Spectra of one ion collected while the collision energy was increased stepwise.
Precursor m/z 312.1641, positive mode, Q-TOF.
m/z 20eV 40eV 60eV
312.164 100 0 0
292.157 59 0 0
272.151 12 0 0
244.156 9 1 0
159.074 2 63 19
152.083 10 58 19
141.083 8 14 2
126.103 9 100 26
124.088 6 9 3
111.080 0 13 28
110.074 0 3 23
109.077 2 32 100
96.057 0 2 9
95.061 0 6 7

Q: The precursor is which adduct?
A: [M+H]+
Q: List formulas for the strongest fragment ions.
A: 292.157 C14H19FN5O+, 272.151 C14H18N5O+, 159.074 C7H9F2N2+, 152.083 C7H10N3O+, 126.103 C6H12N3+
Q: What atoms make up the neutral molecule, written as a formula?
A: C14H19F2N5O
Q: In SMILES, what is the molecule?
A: Cc1nn(C)c(NC(=O)Cc2c(C)nn(C(F)F)c2C)c1C
